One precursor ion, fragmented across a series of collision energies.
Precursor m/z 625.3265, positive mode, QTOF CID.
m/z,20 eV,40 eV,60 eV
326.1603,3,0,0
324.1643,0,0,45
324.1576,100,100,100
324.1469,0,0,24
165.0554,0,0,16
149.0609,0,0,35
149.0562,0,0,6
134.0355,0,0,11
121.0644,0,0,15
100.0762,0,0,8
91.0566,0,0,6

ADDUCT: [2M+Na]+
FORMULA: C18H23NO3
SMILES: C12CCC(C1)CC2CC(=O)NCc1ccc(C(=O)OC)cc1
